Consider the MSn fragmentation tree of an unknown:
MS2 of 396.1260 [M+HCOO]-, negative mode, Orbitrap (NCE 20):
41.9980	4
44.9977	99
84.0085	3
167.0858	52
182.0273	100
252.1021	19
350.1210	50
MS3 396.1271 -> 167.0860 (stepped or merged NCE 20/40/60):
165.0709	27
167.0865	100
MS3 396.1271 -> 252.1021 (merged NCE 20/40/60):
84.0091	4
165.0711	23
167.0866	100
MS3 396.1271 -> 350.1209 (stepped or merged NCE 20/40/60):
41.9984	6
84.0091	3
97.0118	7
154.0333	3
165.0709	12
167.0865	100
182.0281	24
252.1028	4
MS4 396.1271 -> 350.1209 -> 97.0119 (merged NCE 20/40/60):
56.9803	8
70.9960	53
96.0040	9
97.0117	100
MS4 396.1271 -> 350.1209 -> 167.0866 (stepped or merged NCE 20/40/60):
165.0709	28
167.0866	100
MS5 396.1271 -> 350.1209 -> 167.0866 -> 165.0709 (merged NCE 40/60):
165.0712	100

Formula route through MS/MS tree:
C22H22NO4S- -(C9H11NO4S)-> C13H11-
C22H22NO4S- -(C6H8O2S)-> C16H14NO2-
C22H22NO4S- -(CH2O2)-> C21H20NO2S- -(C16H15NO2)-> C5H5S-
C22H22NO4S- -(CH2O2)-> C21H20NO2S- -(C8H9NO2S)-> C13H11- -(H2)-> C13H9-
Deduce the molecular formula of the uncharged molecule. C21H21NO2S
Proposed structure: Cc1ccsc1C(O)CNC(=O)C(c1ccccc1)c1ccccc1
